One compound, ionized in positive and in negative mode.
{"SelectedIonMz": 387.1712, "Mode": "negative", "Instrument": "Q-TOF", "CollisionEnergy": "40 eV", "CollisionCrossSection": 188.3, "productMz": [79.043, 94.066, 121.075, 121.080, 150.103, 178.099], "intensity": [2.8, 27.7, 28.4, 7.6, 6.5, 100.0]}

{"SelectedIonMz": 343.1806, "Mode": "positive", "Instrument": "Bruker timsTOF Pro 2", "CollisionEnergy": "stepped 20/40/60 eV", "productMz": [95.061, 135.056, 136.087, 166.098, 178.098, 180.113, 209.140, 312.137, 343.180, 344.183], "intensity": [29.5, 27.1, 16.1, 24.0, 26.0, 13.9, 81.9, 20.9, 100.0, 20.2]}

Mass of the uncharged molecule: 342.1730 from 387.1712 as [M+HCOO]-; 342.1733 from 343.1806 as [M+H]+.
Anyone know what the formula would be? C15H26N4O3S
Annotated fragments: from the [M+H]+ precursor, 209.140 C10H17N4O+; 178.098 C9H12N3O+; 166.098 C8H12N3O+; 135.056 C7H7N2O+; 95.061 C5H7N2+
Translate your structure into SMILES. CNC(=O)C1CN(S(=O)(=O)CC(C)(C)C)CC1c1cnn(C)c1
Name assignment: (3R,4S)-1-(2,2-dimethylpropanesulfonyl)-N-methyl-4-(1-methyl-1H-pyrazol-4-yl)pyrrolidine-3-carboxamide
